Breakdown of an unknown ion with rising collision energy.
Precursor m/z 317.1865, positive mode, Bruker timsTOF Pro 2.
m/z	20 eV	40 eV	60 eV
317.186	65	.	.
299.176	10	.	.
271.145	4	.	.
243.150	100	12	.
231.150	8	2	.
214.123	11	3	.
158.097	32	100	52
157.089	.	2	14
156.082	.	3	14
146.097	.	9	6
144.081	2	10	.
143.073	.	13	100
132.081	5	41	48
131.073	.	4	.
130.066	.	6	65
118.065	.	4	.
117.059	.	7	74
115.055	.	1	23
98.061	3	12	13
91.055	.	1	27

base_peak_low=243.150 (C15H19N2O+); base_peak_high=143.073 (C10H9N+)
ADDUCT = [M+H]+
FRAGMENTS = 299.176 C18H23N2O2+, 243.150 C15H19N2O+, 214.123 C14H16NO+, 158.097 C11H12N+, 157.089 C11H11N+, 156.082 C11H10N+, 144.081 C10H10N+, 143.073 C10H9N+
FORMULA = C18H24N2O3
SMILES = C(CC1CN(C(=O)COCC)c2ccccc21)N1CCCC1=O
